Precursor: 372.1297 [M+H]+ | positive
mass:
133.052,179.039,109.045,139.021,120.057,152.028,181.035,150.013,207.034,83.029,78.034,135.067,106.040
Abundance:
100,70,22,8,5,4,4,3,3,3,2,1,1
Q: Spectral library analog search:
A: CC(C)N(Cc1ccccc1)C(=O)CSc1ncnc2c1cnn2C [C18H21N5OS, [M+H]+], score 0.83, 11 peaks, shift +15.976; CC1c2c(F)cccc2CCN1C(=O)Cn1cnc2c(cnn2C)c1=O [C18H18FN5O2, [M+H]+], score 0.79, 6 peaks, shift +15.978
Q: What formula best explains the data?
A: C18H18FN5OS
Q: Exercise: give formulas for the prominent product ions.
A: 181.035 C9H8FNS+, 109.045 C7H6F+
Q: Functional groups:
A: amide; thioether; benzene ring; pyrazole; pyrimidine; aryl fluoride
Q: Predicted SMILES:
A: c1(F)ccccc1CN(C(=O)CSc1ncnc2c1cnn2C)C1CC1
Q: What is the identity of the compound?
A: N-cyclopropyl-N-[(2-fluorophenyl)methyl]-2-({1-methyl-1H-pyrazolo[3,4-d]pyrimidin-4-yl}sulfanyl)acetamide
Q: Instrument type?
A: Bruker timsTOF Pro 2
Q: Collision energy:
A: 60 eV
Q: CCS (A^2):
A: 183.3
